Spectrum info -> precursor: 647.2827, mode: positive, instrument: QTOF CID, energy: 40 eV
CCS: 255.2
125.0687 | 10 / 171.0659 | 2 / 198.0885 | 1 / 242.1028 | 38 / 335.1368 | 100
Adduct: [2M+Na]+
Formula: C18H20N2O3
Rdbe: 10
Smiles: NC(=O)CCCNC(=O)C(Oc1ccccc1)c1ccccc1
Name: 4-(2-phenoxy-2-phenylacetamido)butanamide
